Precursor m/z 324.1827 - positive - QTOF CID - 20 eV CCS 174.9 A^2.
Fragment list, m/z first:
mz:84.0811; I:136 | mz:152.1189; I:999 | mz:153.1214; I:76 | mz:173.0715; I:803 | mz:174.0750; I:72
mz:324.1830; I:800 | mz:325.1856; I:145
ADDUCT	[M+H]+
NEUTRAL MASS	323.1746
PRECURSOR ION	C18H22N5O+
FORMULA	C18H21N5O
RDBE	11
NAME	3-(1H-1,3-benzodiazol-2-yl)-1-[3-(1H-pyrazol-1-yl)piperidin-1-yl]propan-1-one
SMILES	C1(n2cccn2)CCCN(C(=O)CCc2nc3ccccc3[nH]2)C1
